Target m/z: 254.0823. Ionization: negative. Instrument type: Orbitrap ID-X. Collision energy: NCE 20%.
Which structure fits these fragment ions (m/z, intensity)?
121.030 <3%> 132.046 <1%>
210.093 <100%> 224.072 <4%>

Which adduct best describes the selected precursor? [M-H]-. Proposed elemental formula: C15H13NO3. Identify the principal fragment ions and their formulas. 210.093 C14H12NO-. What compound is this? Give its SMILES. O=C(NC(C(=O)O)c1ccccc1)c1ccccc1.
